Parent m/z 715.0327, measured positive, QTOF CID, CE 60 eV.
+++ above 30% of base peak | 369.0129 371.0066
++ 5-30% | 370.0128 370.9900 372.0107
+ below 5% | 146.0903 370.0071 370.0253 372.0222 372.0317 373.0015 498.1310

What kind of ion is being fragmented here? [2M+Na]+
Monoisotopic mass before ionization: 346.0213
Based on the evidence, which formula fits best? C13H15ClN2O3S2
